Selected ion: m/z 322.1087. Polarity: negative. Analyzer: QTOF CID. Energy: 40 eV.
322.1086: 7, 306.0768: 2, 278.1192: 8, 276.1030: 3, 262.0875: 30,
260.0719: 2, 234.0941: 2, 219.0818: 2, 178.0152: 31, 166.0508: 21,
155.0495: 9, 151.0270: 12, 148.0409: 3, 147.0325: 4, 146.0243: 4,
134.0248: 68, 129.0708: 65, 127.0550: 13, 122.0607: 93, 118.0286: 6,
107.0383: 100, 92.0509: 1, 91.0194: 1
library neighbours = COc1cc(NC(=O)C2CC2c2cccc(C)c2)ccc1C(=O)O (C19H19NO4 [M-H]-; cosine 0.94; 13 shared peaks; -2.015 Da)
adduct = [M-H]-
formula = C19H17NO4
name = 4-{1H,1aH,6H,6aH-cyclopropa[a]indene-1-amido}-2-methoxybenzoic acid
smiles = COc1cc(NC(=O)C2C3Cc4ccccc4C32)ccc1C(=O)O
